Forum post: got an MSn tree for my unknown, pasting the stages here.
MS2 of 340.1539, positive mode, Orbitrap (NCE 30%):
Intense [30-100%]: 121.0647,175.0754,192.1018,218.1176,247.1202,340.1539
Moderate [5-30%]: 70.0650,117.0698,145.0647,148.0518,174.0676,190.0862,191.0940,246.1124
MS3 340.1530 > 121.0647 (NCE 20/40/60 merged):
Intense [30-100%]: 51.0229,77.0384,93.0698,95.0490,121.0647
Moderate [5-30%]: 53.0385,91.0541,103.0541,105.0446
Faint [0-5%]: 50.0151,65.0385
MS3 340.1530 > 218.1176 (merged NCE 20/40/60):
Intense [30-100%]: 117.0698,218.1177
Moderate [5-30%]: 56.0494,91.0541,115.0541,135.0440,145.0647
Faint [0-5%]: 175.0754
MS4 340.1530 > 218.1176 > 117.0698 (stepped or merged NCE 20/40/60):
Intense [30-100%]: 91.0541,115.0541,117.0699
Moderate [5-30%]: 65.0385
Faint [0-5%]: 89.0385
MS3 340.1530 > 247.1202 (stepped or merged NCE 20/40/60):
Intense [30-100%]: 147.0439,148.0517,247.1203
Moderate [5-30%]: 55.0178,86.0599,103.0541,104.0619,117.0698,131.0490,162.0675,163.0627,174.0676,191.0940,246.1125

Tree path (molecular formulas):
C20H22NO4+ -(C12H13NO3)-> C8H9O+
C20H22NO4+ -(C7H6O2)-> C13H16NO2+ -(C4H7NO2)-> C9H9+
C20H22NO4+ -(C6H5O)-> C14H17NO3+
So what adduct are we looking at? [M+H]+
State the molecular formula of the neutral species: C20H21NO4
Structural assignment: CC(Oc1ccccc1)C(=O)N1CCC(c2ccc3c(c2)OCO3)C1
